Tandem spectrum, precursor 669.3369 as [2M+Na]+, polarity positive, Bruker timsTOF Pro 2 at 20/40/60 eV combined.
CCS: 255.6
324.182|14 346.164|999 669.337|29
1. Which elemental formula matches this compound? C17H25NO5
